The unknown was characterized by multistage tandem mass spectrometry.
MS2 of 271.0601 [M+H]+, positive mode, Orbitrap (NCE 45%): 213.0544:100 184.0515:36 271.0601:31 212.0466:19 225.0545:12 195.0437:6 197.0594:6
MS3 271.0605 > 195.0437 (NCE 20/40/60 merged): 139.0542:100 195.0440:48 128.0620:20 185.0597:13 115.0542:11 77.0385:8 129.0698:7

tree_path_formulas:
C15H11O5+ -(C2H4O3)-> C13H7O2+
1. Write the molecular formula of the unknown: C15H10O5
2. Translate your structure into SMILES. c1ccc2oc3cc(OCC(=O)O)ccc3c(=O)c2c1
